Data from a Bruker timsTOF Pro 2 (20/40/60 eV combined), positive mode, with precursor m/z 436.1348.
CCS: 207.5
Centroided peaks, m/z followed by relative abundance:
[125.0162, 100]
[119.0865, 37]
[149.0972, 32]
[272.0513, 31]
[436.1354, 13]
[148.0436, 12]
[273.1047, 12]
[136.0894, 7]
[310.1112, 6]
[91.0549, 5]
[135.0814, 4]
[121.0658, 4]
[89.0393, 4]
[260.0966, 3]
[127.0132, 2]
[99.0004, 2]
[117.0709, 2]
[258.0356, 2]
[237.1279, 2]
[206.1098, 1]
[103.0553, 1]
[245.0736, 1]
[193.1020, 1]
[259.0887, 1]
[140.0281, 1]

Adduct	[M+H]+
Precursor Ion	C22H27ClNO4S+
Diagnostic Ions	125.0162 = chlorobenzyl, 91.0549 = benzyl/tropylium
Formula	C22H26ClNO4S
Rdbe	10
Groups	amide, benzene ring, aryl chloride
Smiles	Cc1cc(C)c(OCC(=O)N(Cc2cccc(Cl)c2)C2CCS(=O)(=O)C2)c(C)c1
Name	N-[(3-chlorophenyl)methyl]-N-(1,1-dioxo-1lambda6-thiolan-3-yl)-2-(2,4,6-trimethylphenoxy)acetamide
